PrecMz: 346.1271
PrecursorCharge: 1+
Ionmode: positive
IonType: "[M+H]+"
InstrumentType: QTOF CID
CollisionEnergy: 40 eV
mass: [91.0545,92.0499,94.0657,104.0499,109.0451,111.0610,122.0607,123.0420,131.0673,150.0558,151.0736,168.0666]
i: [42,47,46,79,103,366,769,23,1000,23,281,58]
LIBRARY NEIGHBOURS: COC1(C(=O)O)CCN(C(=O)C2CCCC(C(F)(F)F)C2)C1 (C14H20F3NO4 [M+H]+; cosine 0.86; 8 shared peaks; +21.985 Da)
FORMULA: C16H18F3NO4
SMILES: c1c(NC(=O)C2CCCCC2C(F)(F)F)cccc1OCC(=O)O
